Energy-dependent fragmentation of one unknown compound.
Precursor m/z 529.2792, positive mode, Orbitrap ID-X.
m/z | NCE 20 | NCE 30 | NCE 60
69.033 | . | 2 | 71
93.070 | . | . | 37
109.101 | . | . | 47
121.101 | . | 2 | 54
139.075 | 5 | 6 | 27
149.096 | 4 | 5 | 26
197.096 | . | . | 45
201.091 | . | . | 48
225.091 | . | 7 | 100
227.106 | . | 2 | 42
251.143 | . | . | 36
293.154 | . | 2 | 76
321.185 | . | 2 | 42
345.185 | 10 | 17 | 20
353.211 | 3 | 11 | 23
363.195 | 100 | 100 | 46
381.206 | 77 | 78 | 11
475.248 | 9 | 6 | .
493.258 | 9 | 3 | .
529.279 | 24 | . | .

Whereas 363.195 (C24H27O3+) is the most intense fragment under gentle conditions, 225.091 (C15H13O2+) prevails under harsh ones.
Q: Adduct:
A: [M+H]+
Q: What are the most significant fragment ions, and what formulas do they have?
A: 381.206 C24H29O4+; 363.195 C24H27O3+; 353.211 C23H29O3+; 345.185 C24H25O2+; 321.185 C22H25O2+; 293.154 C20H21O2+; 251.143 C18H19O+; 227.106 C15H15O2+
Q: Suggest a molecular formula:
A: C30H40O8
Q: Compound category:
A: Steroids and steroid derivatives
Q: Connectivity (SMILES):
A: CC12C(O)C(=O)C3=C(C(=O)CC4C(C)(C)C(=O)CCC34C)C1(C)C(=O)CC2C(C)CC(=O)CC(C)C(=O)O
Q: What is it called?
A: Deacetyl ganoderic acid F
